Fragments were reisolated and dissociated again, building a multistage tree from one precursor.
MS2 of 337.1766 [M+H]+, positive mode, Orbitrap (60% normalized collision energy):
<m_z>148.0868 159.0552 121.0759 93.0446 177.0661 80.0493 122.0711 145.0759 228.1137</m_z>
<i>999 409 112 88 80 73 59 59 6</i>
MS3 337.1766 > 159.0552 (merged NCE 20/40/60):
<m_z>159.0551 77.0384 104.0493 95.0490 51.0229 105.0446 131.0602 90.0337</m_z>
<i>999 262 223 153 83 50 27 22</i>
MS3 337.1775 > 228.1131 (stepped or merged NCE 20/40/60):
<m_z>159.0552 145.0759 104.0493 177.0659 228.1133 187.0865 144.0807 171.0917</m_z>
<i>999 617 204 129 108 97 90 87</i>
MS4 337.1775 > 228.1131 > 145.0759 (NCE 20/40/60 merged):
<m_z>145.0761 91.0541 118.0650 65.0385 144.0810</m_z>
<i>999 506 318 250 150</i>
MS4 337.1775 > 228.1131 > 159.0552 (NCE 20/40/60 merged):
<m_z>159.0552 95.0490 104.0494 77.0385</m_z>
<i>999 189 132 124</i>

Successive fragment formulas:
C18H21N6O+ -(C9H14N4)-> C9H7N2O+
C18H21N6O+ -(C5H7N3)-> C13H14N3O+ -(C4H7N)-> C9H7N2O+
Formula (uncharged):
C18H20N6O
Output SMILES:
Cc1ccc(N2CC(N(C)C(=O)c3nn(C)c4ccccc34)C2)nn1
